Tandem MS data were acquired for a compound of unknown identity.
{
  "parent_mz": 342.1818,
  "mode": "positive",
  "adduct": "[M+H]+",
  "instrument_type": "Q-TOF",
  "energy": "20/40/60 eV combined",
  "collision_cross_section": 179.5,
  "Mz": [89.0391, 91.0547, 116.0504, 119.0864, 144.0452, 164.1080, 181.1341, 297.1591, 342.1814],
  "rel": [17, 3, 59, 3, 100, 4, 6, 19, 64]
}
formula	C19H23N3O3
smiles	Cc1c(C#N)cccc1C(=O)N1CCC(C2CCC(C(N)=O)O2)CC1
name	(2R,5S)-5-[1-(3-cyano-2-methylbenzoyl)piperidin-4-yl]oxolane-2-carboxamide
